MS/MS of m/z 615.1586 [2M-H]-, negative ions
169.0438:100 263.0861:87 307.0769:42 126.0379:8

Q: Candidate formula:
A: C14H16N2O4S
Q: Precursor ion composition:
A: C28H31N4O8S2-
Q: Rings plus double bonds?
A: 8
Q: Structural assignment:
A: CCc1nc(C)c(C(=O)NCc2cc(C)c(C(=O)O)o2)s1
Q: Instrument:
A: Bruker timsTOF Pro 2
Q: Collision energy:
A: 40 eV
Q: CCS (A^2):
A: 242.8
